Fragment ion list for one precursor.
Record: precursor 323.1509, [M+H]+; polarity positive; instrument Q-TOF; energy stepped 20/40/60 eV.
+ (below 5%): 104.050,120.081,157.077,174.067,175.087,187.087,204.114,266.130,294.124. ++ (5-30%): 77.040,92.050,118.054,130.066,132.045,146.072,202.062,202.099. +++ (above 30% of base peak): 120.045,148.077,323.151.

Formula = C18H18N4O2
Groups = amide, lactam, benzene ring
Smiles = CCN(C(=O)C1=NN(c2ccccc2)C(=O)CN1)c1ccccc1
